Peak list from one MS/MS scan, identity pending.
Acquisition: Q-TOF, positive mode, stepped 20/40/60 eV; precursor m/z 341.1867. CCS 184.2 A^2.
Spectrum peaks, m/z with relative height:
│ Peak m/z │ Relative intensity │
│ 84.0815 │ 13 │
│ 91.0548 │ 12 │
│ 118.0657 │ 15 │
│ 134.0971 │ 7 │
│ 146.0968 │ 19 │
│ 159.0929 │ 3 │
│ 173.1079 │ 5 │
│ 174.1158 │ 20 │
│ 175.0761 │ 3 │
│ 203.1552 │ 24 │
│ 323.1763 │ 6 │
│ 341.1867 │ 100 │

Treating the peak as [M+H]+ leaves a neutral of 341.1867 - 1.0073 = 340.1794 Da.
The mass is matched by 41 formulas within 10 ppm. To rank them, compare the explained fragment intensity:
C13H24N8OS +0.1 ppm, 100%
C17H25FN2O4 -1.2 ppm, 100%
C20H24N2O3 +2.1 ppm, 100%
C15H25ClN6O +4.7 ppm, 100%
Result: C20H24N2O3 (+2.1 ppm, RDBE 10). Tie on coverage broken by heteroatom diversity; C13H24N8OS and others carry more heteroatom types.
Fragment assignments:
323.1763 C20H23N2O2+, loss of water (H2O)
203.1552 C13H19N2+, loss of C7H6O3
174.1158 C11H14N2+, loss of C9H11O3
173.1079 C11H13N2+, loss of C9H12O3
146.0968 C10H12N+, loss of C10H13NO3
134.0971 C9H12N+, loss of C11H13NO3
118.0657 C8H8N+, loss of C12H17NO3
91.0548 C7H7+, loss of C13H18N2O3
84.0815 C5H10N+, loss of C15H15NO3
So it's Cc1cccc(N2CCN(CCOc3ccccc3C(=O)O)CC2)c1, which fits C20H24N2O3.
